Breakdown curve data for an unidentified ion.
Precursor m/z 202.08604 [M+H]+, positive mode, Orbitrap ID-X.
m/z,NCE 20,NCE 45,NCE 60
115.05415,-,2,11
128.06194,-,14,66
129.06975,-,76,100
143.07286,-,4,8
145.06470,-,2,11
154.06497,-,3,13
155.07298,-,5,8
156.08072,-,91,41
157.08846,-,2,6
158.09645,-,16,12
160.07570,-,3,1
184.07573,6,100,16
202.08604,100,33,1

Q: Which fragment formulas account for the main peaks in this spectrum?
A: 184.07573 C12H10NO+, 158.09645 C11H12N+, 156.08072 C11H10N+, 154.06497 C11H8N+
Q: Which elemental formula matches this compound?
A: C12H11NO2
Q: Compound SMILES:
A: c1cccc2c(C)c(C(=O)O)c(C)nc12
